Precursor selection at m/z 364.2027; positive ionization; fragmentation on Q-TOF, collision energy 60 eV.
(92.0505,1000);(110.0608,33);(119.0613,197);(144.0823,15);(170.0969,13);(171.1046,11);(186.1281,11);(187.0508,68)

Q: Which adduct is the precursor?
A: [M+H]+
Q: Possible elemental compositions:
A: C22H25N3O2 (+2.1 ppm), C21H30ClNO2 (-3.0 ppm), C17H26ClN7 (+4.4 ppm), C11H25N9O5 (-6.7 ppm), C16H30ClN3O4 (+8.1 ppm); 43 CHNOPSFCl formulas within 10 ppm
Q: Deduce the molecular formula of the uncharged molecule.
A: C22H25N3O2
Q: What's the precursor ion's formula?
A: C22H26N3O2+
Q: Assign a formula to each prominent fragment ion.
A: 187.0508 C10H7N2O2+, 119.0613 C7H7N2+
Q: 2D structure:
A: c1(C(C)C)cccc(C(C)C)c1NC(=O)c1cnc2ccc(C)cn2c1=O
